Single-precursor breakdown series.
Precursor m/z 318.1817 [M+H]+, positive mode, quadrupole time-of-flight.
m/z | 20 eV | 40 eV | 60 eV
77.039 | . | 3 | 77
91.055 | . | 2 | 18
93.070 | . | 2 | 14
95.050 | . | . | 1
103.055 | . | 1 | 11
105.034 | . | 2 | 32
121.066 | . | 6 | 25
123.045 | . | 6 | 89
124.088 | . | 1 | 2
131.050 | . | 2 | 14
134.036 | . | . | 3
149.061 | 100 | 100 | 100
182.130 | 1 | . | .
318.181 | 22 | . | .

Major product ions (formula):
149.061 C9H9O2+; 131.050 C9H7O+; 123.045 C7H7O2+; 121.066 C8H9O+; 105.034 C7H5O+; 103.055 C8H7+; 93.070 C7H9+; 91.055 C7H7+
What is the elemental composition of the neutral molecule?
C17H23N3O3
Annotated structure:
COCCn1nc(C)c(NCc2ccc3c(c2)OCCO3)c1C
